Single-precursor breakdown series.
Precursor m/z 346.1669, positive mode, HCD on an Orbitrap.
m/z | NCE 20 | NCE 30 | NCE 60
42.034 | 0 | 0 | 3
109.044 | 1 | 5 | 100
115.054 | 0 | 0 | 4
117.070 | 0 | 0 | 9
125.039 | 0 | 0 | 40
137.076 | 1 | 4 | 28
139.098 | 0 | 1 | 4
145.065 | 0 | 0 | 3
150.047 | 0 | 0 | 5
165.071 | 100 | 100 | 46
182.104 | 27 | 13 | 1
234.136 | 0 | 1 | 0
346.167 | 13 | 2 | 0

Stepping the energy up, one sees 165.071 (C10H10FO+) lose its lead to 109.044 (C7H6F+).
Question: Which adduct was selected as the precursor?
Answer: [M+H]+
Question: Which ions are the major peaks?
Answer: 182.104 C7H12N5O+; 165.071 C10H10FO+; 137.076 C9H10F+; 125.039 C7H6FO+; 109.044 C7H6F+
Question: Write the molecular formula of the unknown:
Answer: C17H20FN5O2
Question: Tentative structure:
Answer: Cc1nc2n(n1)CCN(C(=O)NC1CCCOc3cc(F)ccc31)C2
